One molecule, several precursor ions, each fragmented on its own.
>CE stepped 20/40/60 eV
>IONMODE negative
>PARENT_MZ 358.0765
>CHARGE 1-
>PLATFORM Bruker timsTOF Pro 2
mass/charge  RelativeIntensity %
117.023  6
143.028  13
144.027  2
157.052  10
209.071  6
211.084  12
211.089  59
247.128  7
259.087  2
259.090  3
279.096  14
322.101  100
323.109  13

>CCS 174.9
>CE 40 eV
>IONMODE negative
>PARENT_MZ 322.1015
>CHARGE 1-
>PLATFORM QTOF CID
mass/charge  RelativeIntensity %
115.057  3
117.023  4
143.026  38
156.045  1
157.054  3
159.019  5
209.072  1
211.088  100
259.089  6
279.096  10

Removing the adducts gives 323.1071 from 358.0765 as [M+Cl]-; 323.1088 from 322.1015 as [M-H]-.
Q: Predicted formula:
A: C15H15F2N3O3
Q: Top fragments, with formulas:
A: from the [M-H]- precursor, 279.096 C14H13F2N2O2-; 259.089 C14H12FN2O2-; 211.088 C13H11N2O-; 159.019 C8H3N2O2-; 143.026 C8H3N2O-
Q: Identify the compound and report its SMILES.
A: NC(=O)c1nc2cc(NC(=O)C3(C(F)F)CCCC3)ccc2o1
